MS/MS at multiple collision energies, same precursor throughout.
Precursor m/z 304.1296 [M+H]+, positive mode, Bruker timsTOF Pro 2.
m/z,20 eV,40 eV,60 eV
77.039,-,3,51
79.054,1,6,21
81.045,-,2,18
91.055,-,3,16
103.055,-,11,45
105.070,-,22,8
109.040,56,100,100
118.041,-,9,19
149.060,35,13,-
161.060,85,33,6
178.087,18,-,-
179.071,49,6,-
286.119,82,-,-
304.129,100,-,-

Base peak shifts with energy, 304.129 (C15H18N3O4+) first, then 109.040 (C5H5N2O+) at the top of the ramp.
Fragments: 286.119 C15H16N3O3+; 179.071 C10H11O3+; 178.087 C10H12NO2+; 161.060 C10H9O2+; 149.060 C9H9O2+; 118.041 C6H4N3+; 109.040 C5H5N2O+; 105.070 C8H9+
Formula: C15H17N3O4
Smiles: COc1cc(C(=O)O)ccc1CCNC(=O)c1ccnn1C
Name: 3-methoxy-4-{2-[(1-methyl-1H-pyrazol-5-yl)formamido]ethyl}benzoic acid
